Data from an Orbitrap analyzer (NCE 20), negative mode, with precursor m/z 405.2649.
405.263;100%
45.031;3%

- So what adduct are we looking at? [M-H]-
- From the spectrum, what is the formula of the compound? C24H38O5
- Ring/double-bond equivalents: 6
